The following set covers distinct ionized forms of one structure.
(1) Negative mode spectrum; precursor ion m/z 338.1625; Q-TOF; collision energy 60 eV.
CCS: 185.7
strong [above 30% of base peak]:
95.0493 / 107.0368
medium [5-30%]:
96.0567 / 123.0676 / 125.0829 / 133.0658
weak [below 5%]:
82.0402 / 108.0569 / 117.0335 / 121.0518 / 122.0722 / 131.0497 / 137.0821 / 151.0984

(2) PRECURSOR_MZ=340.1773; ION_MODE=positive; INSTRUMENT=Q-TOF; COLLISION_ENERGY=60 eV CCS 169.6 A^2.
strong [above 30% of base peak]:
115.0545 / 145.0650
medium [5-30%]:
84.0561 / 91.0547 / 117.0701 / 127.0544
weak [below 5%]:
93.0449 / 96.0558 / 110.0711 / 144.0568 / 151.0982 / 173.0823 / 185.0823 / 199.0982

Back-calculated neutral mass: 339.1698 from 338.1625 as [M-H]-, 339.1700 from 340.1773 as [M+H]+.
formula: C18H21N5O2
fragments: from the [M-H]- precursor, 133.0658 C9H9O-, 125.0829 C5H9N4-, 123.0676 C5H7N4-, 107.0368 C4H3N4-, 96.0567 C4H6N3-
smiles: Cc1c(CNC(=O)C2Cn3c(C)nnc3CN2C)oc2ccccc12
name: 3,7-dimethyl-N-[(3-methyl-1-benzofuran-2-yl)methyl]-5H,6H,7H,8H-[1,2,4]triazolo[4,3-a]pyrazine-6-carboxamide
